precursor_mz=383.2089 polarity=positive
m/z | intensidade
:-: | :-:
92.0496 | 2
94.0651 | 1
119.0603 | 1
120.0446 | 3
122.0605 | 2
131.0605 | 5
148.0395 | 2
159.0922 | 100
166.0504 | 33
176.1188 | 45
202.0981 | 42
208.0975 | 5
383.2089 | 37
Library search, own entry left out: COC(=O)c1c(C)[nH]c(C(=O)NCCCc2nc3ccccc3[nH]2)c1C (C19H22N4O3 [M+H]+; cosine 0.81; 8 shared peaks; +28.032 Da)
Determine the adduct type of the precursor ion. [M+H]+
Formula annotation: C21H26N4O3
Annotate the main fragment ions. 202.0981 C11H12N3O+; 176.1188 C10H14N3+; 166.0504 C8H8NO3+; 159.0922 C10H11N2+; 131.0605 C8H7N2+
Enter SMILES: c1ccc2nc(CCCNC(=O)c3[nH]c(C)c(C(=O)OC(C)C)c3C)[nH]c2c1
MS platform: Bruker timsTOF Pro 2
Energy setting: 20/40/60 eV combined
Collision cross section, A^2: 205.8
